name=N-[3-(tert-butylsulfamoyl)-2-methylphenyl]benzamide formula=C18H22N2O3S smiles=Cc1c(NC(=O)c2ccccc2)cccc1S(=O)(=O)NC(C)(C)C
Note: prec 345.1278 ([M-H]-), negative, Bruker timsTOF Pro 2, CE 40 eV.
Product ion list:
345.130	15
327.119	21
289.064	2
271.055	2
267.081	5
209.085	100
191.075	21
104.051	6
